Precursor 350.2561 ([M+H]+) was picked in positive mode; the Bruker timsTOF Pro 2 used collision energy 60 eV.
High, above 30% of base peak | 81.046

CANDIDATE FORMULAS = C18H31N5O2 (+3.0 ppm), C15H35N5O2S (-6.7 ppm), C17H35NO6 (+6.8 ppm), C23H31N3 (-8.5 ppm); 10 CHNOPSFCl formulas within 10 ppm
FORMULA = C18H31N5O2
FRAGMENTS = 81.046 C4H5N2+
SMILES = COC1CNC(C(=O)N2CCN(Cc3cnn(C(C)(C)C)c3)CC2)C1
NAME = 1-[(1-tert-butyl-1H-pyrazol-4-yl)methyl]-4-[(2R,4S)-4-methoxypyrrolidine-2-carbonyl]piperazine
